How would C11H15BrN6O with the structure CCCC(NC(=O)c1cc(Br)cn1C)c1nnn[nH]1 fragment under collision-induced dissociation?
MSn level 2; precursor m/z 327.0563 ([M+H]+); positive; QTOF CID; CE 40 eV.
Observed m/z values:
peak_list:
  78.0341: 10  # C5H4N+
  79.0411: 6  # C5H5N+
  81.0576: 5  # C5H7N+
  130.9497: 6
  157.9606: 19  # C5H5BrN+
  185.9556: 100  # C6H5BrNO+
